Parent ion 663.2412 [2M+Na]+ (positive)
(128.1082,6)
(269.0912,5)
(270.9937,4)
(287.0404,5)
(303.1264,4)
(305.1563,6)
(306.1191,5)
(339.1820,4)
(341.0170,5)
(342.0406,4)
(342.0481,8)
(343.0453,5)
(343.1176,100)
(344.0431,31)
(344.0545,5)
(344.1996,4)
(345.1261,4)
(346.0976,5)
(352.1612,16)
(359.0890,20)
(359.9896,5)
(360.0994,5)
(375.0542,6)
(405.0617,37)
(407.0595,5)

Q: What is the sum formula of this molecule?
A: C18H16N4O2
Q: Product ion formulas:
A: 343.1176 C18H16N4NaO2+; 303.1264 C18H15N4O+
Q: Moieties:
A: amide, benzene ring, pyridine
Q: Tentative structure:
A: Cc1ccc(Cn2cccc(NC(=O)c3cnccn3)c2=O)cc1
Q: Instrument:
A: Bruker timsTOF Pro 2
Q: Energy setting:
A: 20/40/60 eV combined
Q: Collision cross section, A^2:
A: 238.1
